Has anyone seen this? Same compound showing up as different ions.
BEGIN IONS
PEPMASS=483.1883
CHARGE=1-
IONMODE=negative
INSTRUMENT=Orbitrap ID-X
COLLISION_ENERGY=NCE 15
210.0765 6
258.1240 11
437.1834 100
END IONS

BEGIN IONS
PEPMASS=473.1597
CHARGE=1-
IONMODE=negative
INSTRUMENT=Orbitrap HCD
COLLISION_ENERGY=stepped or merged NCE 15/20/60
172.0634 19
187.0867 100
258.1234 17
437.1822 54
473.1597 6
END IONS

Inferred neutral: 438.1901 from 483.1883 as [M+HCOO]-; 438.1903 from 473.1597 as [M+Cl]-
Formula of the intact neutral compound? C23H26N4O5
Assign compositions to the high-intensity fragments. from the [M+HCOO]- precursor, 437.1834 C23H25N4O5-; 258.1240 C14H16N3O2-
Can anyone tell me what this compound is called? 3-(4-{[(3,5-DIMETHOXYPHENYL)CARBAMOYL]METHYL}-3-OXO-3,4-DIHYDROQUINOXALIN-2-YL)-N-ETHYLPROPANAMIDE
In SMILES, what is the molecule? CCNC(=O)CCc1nc2ccccc2n(CC(=O)Nc2cc(OC)cc(OC)c2)c1=O
